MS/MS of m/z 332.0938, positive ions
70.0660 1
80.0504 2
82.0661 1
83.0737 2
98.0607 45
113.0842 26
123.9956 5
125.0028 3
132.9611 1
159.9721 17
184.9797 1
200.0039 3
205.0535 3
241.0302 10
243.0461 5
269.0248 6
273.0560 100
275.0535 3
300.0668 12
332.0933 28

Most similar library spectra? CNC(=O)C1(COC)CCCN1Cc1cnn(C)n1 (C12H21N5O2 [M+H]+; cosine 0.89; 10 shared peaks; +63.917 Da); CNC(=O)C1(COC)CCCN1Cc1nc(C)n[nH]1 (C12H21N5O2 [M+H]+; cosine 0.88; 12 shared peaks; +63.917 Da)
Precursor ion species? [M+H]+
Neutral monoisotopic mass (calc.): 331.0854
Best-fit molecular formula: C14H19Cl2N3O2
Exercise: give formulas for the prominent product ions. 300.0668 C13H16Cl2N3O+, 273.0560 C12H15Cl2N2O+, 159.9721 C6H4Cl2N+, 113.0842 C6H11NO+, 98.0607 C5H8NO+
Structure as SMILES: CNC(=O)C1(COC)CCCN1Cc1ncc(Cl)cc1Cl
Instrument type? Bruker timsTOF Pro 2
CE: stepped 20/40/60 eV
